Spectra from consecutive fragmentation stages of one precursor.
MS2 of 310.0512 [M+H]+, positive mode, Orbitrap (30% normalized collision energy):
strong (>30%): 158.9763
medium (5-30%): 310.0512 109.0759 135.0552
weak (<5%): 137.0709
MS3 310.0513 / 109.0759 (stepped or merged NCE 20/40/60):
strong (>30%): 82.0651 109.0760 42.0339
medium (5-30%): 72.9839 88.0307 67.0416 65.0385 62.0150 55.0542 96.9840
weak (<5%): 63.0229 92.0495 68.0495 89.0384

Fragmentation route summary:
C14H14Cl2N3O+, minus C8H5Cl2NO gives C6H9N2+
{"formula": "C14H13Cl2N3O", "smiles": "Cc1ncnc(C(=O)NCc2ccc(Cl)cc2Cl)c1C"}
